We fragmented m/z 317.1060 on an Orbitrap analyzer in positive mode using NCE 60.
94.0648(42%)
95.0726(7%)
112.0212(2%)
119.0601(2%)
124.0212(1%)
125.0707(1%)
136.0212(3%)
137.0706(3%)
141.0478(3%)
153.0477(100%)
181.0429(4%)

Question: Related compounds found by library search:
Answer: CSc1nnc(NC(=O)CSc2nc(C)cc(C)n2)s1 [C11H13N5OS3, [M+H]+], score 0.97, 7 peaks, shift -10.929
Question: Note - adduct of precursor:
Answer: [M+H]+
Question: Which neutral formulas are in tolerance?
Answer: C15H16N4O2S (-2.1 ppm), C15H13F5N2 (-3.7 ppm), C23H12N2 (-4.2 ppm), C14H21Cl2F3 (+4.7 ppm); 27 CHNOPSFCl formulas within 5 ppm
Question: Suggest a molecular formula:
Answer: C15H16N4O2S
Question: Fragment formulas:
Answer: 181.0429 C8H9N2OS+, 153.0477 C7H9N2S+, 137.0706 C7H9N2O+, 94.0648 C6H8N+
Question: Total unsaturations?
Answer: 10
Question: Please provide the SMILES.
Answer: Cc1cc(C)nc(SCC(=O)NN=Cc2cccc(O)c2)n1
Question: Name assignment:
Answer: 2-[(4,6-dimethyl-2-pyrimidinyl)sulfanyl]-N'-(3-hydroxybenzylidene)acetohydrazide
